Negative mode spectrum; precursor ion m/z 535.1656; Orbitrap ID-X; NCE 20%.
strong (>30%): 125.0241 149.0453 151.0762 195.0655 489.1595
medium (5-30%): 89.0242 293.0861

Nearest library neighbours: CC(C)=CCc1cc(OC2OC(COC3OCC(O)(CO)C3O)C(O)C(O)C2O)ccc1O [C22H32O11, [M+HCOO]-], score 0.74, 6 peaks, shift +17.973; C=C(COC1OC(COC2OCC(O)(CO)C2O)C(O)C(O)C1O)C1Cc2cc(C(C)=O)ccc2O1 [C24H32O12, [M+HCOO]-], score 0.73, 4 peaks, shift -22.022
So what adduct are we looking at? [M+HCOO]-
Q: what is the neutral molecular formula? C21H30O13
Give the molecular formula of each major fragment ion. 489.1595 C21H29O13-, 149.0453 C5H9O5-, 125.0241 C6H5O3-
Candidate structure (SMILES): C(OC1OCC(O)(CO)C1O)C1OC(OC2OC=C3C(=O)OCCC3C2C=C)C(O)C(O)C1O
Compound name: 6'-O-beta-D-Apiofuranosylsweroside
